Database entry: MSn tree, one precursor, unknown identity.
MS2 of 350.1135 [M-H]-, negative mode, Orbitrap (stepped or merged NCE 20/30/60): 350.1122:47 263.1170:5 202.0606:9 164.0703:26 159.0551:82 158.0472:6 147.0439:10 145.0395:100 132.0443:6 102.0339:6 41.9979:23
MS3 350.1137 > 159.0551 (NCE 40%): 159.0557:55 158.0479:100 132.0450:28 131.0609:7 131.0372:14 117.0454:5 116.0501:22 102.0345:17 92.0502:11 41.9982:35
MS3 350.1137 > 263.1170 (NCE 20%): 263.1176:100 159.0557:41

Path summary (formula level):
C19H16N3O4- -(C10H9NO3)-> C9H7N2O-
Which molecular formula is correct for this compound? C19H17N3O4. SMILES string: O=C(Cn1cnc2ccccc2c1=O)NC(Cc1ccccc1)C(=O)O.
